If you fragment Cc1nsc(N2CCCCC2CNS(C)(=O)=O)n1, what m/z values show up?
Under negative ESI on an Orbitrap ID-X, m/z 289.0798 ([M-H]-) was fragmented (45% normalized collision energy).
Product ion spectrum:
63.9619; 6 O2S- / 78.9728; 6 HNO2S- / 78.9853; 16 CH3O2S- / 93.9963; 100 CH4NO2S- / 114.0127; 3 C3H4N3S- / 141.0486; 3 C6H9N2S-
